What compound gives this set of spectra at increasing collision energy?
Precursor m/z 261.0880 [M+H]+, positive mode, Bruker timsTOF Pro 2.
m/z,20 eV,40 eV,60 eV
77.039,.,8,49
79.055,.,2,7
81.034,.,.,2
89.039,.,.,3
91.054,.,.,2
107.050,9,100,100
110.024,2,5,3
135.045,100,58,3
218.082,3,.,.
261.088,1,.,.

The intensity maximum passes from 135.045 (C8H7O2+) at low energy to 107.050 (C7H7O+) at high energy.
Question: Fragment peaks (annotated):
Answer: 135.045 C8H7O2+; 107.050 C7H7O+; 77.039 C6H5+
Question: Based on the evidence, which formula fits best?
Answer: C13H12N2O4
Question: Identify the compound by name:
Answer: 4-{[(5-methyl-1,3-oxazol-4-yl)formamido]methyl}benzoic acid
Question: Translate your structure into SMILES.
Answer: Cc1ocnc1C(=O)NCc1ccc(C(=O)O)cc1
